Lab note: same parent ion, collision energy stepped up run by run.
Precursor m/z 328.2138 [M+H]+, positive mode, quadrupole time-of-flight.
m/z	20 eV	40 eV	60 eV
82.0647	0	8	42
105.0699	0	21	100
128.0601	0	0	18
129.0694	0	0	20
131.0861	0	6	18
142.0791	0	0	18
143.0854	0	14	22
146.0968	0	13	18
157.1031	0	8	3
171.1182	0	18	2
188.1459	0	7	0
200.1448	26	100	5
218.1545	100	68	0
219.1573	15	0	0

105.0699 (C8H9+) becomes the base peak at high energy, while 218.1545 (C14H20NO+) holds that role at low energy.
fragments: 218.1545 C14H20NO+; 200.1448 C14H18N+; 171.1182 C13H15+; 146.0968 C10H12N+; 143.0854 C11H11+; 142.0791 C11H10+; 131.0861 C10H11+; 129.0694 C10H9+
formula: C18H25N5O
smiles: Cc1cccc(CC2(O)CCN(Cc3nnnn3C3CC3)CC2)c1
